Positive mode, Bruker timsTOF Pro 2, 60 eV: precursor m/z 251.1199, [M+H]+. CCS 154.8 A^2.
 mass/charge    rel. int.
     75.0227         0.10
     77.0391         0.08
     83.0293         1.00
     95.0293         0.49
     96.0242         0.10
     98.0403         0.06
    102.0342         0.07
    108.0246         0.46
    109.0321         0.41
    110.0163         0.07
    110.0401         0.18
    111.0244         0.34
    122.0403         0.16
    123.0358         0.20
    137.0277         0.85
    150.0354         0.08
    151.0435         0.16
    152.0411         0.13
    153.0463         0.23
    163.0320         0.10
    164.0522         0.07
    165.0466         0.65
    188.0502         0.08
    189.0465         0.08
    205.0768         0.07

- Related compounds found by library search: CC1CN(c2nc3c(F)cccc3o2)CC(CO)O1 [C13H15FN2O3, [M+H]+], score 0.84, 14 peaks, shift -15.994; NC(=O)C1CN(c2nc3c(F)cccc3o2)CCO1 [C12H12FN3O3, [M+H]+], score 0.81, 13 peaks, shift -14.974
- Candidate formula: C13H15FN2O2
- Annotated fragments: 165.0466 C8H6FN2O+; 163.0320 C8H4FN2O+; 153.0463 C7H6FN2O+; 137.0277 C7H4FNO+; 123.0358 C6H4FN2+; 110.0401 C6H5FN+; 109.0321 C6H4FN+; 108.0246 C6H3FN+
- Rings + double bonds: 7
- Connectivity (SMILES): CC1CN(c2nc3ccc(F)cc3o2)CCC1O
